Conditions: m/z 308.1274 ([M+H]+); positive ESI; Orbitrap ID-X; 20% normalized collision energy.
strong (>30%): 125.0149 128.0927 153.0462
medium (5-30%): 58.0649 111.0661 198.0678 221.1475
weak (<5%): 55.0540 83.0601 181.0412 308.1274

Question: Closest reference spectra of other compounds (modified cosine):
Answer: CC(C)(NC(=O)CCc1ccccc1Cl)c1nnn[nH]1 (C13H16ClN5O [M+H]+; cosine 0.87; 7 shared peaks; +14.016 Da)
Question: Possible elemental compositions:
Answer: C14H18ClN5O (+0.4 ppm), C17H19F2NS (-1.6 ppm), C12H23ClN3O2P (-4.9 ppm); 20 CHNOPSFCl formulas within 5 ppm
Question: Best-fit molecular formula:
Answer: C14H18ClN5O
Question: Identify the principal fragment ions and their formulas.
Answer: 198.0678 C10H13ClNO+; 153.0462 C9H10Cl+; 128.0927 C4H10N5+; 125.0149 C7H6Cl+; 111.0661 C4H7N4+
Question: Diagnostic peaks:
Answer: 125.0149 = chlorobenzyl
Question: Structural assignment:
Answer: C(C)(Cc1ccccc1Cl)C(=O)NC(C)(C)c1nn[nH]n1
